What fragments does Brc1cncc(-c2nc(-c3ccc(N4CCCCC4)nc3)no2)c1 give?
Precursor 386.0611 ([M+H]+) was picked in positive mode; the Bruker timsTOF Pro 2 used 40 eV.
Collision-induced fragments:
148.0499(17); 183.9388(13); 188.1183(11); 202.1218(12); 204.1133(57); 317.9979(9); 329.9992(40); 384.0453(32); 386.0609(100)
Collision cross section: 190.5
